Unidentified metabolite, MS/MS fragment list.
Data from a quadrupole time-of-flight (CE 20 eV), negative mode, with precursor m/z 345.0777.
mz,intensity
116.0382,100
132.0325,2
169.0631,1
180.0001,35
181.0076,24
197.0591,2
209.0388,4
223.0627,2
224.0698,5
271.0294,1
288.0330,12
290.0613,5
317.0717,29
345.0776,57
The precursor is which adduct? [M-H]-
State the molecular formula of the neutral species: C14H14N6O3S
Structure, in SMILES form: CCOc1ncccc1NS(=O)(=O)c1cccc(-n2cnnn2)c1
